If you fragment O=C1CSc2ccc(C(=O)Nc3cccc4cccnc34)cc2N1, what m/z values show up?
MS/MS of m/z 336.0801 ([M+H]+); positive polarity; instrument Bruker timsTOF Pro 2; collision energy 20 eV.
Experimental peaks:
<mzs>192.012 194.009 318.070 336.081</mzs>
<intensities>999 61 160 357</intensities>
<ion>"C9H6NO2S+" "" "C18H12N3OS+" "C18H14N3O2S+"</ion>
